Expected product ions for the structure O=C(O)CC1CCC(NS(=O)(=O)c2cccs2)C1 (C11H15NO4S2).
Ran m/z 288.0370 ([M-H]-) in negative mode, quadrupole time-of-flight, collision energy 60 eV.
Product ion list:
+++, >30%: [77.965 [NO2S-], 82.995 [C4H3S-]]
++, 5-30%: [161.969 [C4H4NO2S2-]]
+, <5%: [96.999]
CCS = 170.6
